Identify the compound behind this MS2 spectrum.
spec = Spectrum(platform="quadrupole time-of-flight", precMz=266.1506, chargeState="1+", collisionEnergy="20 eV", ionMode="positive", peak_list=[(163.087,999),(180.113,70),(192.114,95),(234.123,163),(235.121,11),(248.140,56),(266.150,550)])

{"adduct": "[M+H]+", "formula": "C13H19N3O3", "name": "methyl 3-({6-methyl-5H,6H,7H,8H-imidazo[1,2-a]pyridin-2-yl}formamido)propanoate", "smiles": "C(CNC(=O)c1cn2c(n1)CCC(C)C2)C(=O)OC"}
